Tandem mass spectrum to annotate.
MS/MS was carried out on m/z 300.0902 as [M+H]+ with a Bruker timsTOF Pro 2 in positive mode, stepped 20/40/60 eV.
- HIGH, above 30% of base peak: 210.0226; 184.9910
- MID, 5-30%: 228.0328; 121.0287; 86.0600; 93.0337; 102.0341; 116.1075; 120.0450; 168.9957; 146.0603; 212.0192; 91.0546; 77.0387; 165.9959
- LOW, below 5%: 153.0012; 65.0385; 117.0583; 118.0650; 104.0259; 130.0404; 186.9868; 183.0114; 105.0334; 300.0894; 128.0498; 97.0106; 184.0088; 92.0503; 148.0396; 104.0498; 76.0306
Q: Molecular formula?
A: C13H17NO5S
Q: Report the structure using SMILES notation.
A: CCC1COCCN1S(=O)(=O)c1ccccc1C(=O)O
Q: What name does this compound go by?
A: 2-[(3-ethylmorpholin-4-yl)sulfonyl]benzoic acid
